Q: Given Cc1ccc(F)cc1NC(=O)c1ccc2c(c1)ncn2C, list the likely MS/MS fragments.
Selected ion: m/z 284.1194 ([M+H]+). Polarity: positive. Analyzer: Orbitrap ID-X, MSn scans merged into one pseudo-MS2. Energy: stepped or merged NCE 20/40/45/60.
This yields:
strong (>30%): 131.060 [C8H7N2+] 132.068 [C8H8N2+] 284.119 [C16H15FN3O+]
medium (5-30%): 63.023 65.038 90.034 [C6H4N+] 92.049 [C6H6N+] 95.049 104.049 [C7H6N+] 133.076 [C8H9N2+] 159.055 [C9H7N2O+] 159.067
weak (<5%): 51.023 116.037 [C7H4N2+] 124.056 [C7H7FN+]
